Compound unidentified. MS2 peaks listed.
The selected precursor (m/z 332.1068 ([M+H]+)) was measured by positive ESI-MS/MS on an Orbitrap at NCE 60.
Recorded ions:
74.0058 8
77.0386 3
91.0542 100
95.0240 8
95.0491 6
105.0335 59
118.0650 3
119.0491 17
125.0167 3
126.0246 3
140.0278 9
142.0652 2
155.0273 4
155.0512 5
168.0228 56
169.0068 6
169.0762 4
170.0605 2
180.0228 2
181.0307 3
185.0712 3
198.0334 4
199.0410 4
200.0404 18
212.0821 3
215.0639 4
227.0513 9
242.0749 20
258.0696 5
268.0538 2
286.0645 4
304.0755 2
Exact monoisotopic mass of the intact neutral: 331.0991
Best-fit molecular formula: C16H17N3O3S
Structure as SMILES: C(=O)(CNc1nc(SC)ncc1C(=O)OCC)c1ccccc1
Structure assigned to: ethyl 2-(methylsulfanyl)-4-[(2-oxo-2-phenylethyl)amino]-5-pyrimidinecarboxylate
